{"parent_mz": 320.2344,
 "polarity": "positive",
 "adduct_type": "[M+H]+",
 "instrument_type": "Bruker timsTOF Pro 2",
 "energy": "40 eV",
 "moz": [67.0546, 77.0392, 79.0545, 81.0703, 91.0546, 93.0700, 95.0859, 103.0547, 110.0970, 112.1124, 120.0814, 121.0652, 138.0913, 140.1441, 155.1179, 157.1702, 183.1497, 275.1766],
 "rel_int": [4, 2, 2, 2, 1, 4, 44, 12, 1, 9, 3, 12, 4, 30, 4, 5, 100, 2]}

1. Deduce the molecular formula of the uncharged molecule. C18H29N3O2
2. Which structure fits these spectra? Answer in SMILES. CN(C)CC1(CNC(=O)NC(CO)c2ccccc2)CCCC1
3. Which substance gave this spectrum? 3-({1-[(dimethylamino)methyl]cyclopentyl}methyl)-1-[(1S)-2-hydroxy-1-phenylethyl]urea
